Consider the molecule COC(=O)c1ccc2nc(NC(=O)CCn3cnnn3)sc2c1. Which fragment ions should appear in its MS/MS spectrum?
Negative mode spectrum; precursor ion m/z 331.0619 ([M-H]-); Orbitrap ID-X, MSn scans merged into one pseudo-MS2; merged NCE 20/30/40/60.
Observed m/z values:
# intense [> 30 %]
207.0232 [C9H7N2O2S-]
# moderate [5–30 %]
69.0202 [CHN4-] 148.0100 [C7H4N2S-] 261.0336 [C12H9N2O3S-] 331.0612 [C13H11N6O3S-]
# faint [≤ 5 %]
147.0022 [C7H3N2S-] 147.9862 [C7H2NOS-] 206.0154
